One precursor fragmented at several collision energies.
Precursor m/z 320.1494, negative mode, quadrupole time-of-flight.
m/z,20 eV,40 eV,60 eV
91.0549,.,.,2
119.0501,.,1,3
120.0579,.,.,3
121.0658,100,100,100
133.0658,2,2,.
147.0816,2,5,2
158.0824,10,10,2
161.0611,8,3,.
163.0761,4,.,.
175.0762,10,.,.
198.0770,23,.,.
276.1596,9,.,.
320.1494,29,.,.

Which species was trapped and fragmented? [M-H]-. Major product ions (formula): 198.0770 C9H12NO4-; 175.0762 C11H11O2-; 158.0824 C7H12NO3-; 121.0658 C8H9O-. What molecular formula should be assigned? C17H23NO5. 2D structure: Cc1ccc(OCC(=O)N(CC(=O)O)C2CCOCC2)c(C)c1.
